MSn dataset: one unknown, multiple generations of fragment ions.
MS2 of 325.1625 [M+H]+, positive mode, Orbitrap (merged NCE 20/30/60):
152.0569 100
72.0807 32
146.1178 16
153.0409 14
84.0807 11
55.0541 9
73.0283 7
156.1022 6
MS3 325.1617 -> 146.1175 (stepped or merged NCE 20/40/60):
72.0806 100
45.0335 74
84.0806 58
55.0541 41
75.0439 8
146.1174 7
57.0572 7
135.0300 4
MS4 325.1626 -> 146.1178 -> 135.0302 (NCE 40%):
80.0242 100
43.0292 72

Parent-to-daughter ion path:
C13H21N6O4+ -(C6H5N5O2)-> C7H16NO2+
1. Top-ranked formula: C13H20N6O4
2. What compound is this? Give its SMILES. CC(C)C(N)C(=O)OCCOCn1cnc2c(=O)nc(N)[nH]c21
3. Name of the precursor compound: Valacyclovir
